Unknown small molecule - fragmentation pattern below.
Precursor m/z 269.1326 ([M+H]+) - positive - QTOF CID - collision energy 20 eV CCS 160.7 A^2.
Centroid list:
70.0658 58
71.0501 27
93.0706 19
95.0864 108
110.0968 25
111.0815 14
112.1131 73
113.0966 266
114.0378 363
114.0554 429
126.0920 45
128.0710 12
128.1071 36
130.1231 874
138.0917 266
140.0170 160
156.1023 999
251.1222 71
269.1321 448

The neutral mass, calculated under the [M+H]+ assumption, is 269.1326 - 1.0073 = 268.1253 Da.
Candidate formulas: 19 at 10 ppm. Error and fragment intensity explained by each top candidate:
C10H21FN2O3S -1.4 ppm, 84%
C13H20N2O2S +2.9 ppm, 97%
C10H18F2N2O4 +6.9 ppm, 76%
On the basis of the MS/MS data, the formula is C13H20N2O2S (+2.9 ppm; 5 rings and double bonds).
Explaining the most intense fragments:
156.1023 C8H14NO2+, loss of C5H7NS
138.0917 C8H12NO+, loss of C5H9NOS
130.1231 C7H16NO+, loss of C6H5NOS
114.0554 C5H8NO2+, loss of C8H13NS
114.0378 C5H8NS+, loss of C8H13NO2
Structural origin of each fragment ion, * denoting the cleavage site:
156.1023 *C(=O)N1CCCC1CCCO
138.0917 *CCCC1CCCN1C(*)=O
130.1231 *N1CCCC1CCCO
114.0378 *Nc1cscc1C
Conclusion: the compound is Cc1cscc1NC(=O)N1CCCC1CCCO, formula C13H20N2O2S.
